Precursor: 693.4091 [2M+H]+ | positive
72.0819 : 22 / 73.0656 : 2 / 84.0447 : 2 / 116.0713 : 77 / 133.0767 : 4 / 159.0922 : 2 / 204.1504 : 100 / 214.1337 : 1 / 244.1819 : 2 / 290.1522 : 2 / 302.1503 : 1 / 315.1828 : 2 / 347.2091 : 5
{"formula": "C18H26N4O3", "precursor_ion": "C36H53N8O6+", "fragments": "347.2091 C18H27N4O3+, 204.1504 C12H18N3+, 133.0767 C8H9N2+, 116.0713 C5H10NO2+, 72.0819 C4H10N+", "smiles": "COC(=O)NC(C)(C)C(=O)Nc1ccc2c(ccn2CCN(C)C)c1", "instrument": "Bruker timsTOF Pro 2", "collision_energy": "60 eV", "ccs": "259.5"}
